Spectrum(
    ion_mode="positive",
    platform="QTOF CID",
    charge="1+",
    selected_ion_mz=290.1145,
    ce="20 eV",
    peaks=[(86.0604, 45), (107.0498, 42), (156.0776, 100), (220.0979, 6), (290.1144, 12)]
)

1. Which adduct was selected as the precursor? [M+H]+
2. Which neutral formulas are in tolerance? C9H18F3N3O2S (+0.1 ppm), C10H22F2NO2PS (-1.6 ppm), C14H15N3O4 (+3.3 ppm), C9H13F2N7O2 (-9.2 ppm); 31 CHNOPSFCl formulas within 10 ppm
3. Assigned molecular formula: C14H15N3O4
4. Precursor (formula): C14H16N3O4+
5. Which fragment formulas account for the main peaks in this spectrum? 220.0979 C12H14NO3+; 156.0776 C6H10N3O2+; 107.0498 C7H7O+; 86.0604 C4H8NO+
6. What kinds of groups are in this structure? amide; phenol; benzene ring; morpholine
7. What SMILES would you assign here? O=C(Cc1cccc(O)c1)N1CCOCC1c1ncon1
8. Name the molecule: 2-(3-hydroxyphenyl)-1-[3-(1,2,4-oxadiazol-3-yl)morpholin-4-yl]ethan-1-one
